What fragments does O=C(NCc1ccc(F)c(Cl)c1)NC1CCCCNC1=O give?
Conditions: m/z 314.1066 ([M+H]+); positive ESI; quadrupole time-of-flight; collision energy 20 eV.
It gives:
84.081	116
101.109	30
129.102	999
130.101	31
134.061	36
155.086	51
